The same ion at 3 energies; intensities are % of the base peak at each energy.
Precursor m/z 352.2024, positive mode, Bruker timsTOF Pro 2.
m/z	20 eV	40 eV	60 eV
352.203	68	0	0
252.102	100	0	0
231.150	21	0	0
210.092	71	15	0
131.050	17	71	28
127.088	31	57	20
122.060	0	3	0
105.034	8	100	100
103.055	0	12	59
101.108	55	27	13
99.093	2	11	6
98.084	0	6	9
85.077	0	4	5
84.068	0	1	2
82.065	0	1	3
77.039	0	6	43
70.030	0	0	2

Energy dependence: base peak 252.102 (C16H14NO2+) at low CE -> 105.034 (C7H5O+) at high CE.
1. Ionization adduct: [M+H]+
2. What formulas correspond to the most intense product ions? 252.102 C16H14NO2+; 231.150 C14H19N2O+; 210.092 C14H12NO+; 131.050 C9H7O+; 127.088 C6H11N2O+; 105.034 C7H5O+; 103.055 C8H7+; 101.108 C5H13N2+
3. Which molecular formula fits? C21H25N3O2
4. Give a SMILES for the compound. CN1CCN(C(=O)CC(NC(=O)c2ccccc2)c2ccccc2)CC1
5. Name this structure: N-[3-(4-methylpiperazin-1-yl)-3-oxo-1-phenylpropyl]benzamide
